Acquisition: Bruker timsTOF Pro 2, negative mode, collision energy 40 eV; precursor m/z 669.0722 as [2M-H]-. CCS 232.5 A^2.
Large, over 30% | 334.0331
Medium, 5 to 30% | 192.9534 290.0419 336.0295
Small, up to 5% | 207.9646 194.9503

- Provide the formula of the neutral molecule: C13H15ClFNO4S
- Connectivity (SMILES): c1(F)cc(Cl)cc(S(=O)(=O)N2CCC(C(=O)O)C(C)C2)c1
